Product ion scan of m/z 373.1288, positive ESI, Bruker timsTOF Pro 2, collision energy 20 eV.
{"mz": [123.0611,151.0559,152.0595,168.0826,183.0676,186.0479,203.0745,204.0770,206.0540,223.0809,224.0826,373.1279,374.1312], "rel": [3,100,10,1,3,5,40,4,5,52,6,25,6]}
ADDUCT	[M+H]+
FORMULA	C16H16F4N4O2
SMILES	CCn1ncc(NC(=O)NC2CCOc3c(F)cccc32)c1C(F)(F)F
